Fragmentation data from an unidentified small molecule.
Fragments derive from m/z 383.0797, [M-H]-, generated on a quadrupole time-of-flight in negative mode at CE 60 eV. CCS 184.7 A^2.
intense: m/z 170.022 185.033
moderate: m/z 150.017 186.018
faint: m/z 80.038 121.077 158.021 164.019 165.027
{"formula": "C16H15F3N4O2S", "smiles": "FC(F)(F)c1cc(S(=O)(=O)NCC2CCn3ccnc3C2)ccc1C#N"}
